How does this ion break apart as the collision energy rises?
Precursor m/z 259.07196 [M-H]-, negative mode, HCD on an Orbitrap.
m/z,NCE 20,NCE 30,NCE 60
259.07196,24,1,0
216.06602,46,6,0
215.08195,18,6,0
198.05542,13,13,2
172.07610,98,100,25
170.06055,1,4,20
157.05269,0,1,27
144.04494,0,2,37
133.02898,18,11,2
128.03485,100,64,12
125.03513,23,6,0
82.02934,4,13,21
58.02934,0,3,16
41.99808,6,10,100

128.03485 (C5H6NO3-) dominates at low energy and 41.99808 (CNO-) at high energy.
Q: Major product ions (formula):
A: 216.06602 C12H10NO3-, 215.08195 C12H11N2O2-, 198.05542 C12H8NO2-, 172.07610 C11H10NO-, 170.06055 C11H8NO-, 157.05269 C10H7NO-, 144.04494 C9H6NO-, 133.02898 C8H5O2-
Q: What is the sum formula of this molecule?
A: C13H12N2O4
Q: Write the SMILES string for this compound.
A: O=C1CCC(N2C(=O)c3ccccc3C2O)C(=O)N1
